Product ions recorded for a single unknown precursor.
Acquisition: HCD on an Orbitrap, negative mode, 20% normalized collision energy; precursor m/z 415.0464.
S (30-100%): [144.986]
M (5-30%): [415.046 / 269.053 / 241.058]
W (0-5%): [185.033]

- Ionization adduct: [M-H]-
- What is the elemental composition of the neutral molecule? C18H13ClF4N2O3
- What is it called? S-23
- Proposed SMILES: CC(O)(COc1ccc(Cl)c(F)c1)C(=O)Nc1ccc(C#N)c(C(F)(F)F)c1
